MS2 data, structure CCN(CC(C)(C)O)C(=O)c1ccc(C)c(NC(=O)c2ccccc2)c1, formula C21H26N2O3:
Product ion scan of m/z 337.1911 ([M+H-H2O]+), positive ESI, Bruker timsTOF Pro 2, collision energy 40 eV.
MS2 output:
77.0393:63[C6H5+] 79.0540:23[C6H7+] 105.0341:619[C7H5O+] 107.0492:40[C7H7O+] 165.0704:32 167.1187:36 182.0972:62[C13H12N+] 184.0760:100[C12H10NO+] 192.0815:72[C14H10N+] 195.0671:43[C13H9NO+] 210.0919:435[C14H12NO+] 238.0870:999[C15H12NO2+]
CCS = 187.0
